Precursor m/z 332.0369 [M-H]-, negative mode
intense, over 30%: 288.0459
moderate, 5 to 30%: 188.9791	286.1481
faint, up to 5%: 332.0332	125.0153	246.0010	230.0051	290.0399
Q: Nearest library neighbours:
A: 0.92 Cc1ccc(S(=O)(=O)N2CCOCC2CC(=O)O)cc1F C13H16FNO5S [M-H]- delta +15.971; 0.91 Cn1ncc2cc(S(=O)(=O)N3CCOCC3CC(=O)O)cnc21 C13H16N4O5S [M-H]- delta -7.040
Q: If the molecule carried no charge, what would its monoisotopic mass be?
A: 333.0438
Q: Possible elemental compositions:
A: C13H16ClNO5S (+1.2 ppm), C10H18F2NO3PS2 (+2.4 ppm), C11H7N7O6 (-4.8 ppm), C8H16FN3O6S2 (-6.8 ppm); 92 CHNOPSFCl formulas within 10 ppm
Q: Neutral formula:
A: C13H16ClNO5S
Q: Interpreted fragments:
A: 288.0459 C12H15ClNO3S-, 188.9791 C7H6ClO2S-
Q: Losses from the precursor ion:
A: CO2 (carbon dioxide) to 288.0459
Q: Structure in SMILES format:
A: Cc1cc(Cl)ccc1S(=O)(=O)N1CCOCC1CC(=O)O
Q: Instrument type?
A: Bruker timsTOF Pro 2
Q: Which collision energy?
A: 20/40/60 eV combined
Q: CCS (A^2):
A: 175.6
